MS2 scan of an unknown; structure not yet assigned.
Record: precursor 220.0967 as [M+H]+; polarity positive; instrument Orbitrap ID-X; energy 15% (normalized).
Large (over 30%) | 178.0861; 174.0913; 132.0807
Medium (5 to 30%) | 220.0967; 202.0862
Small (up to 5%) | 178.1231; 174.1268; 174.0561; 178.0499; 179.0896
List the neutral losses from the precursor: H2O (water) to 202.0862; C2H2O (ketene) to 178.0861; CH2O2 (formic acid (or H2O + CO)) to 174.0913. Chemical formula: C12H13NO3. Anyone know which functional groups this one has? carboxylic acid, amide, benzene ring. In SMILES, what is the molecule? CC(=O)N1Cc2ccccc2CC1C(=O)O.
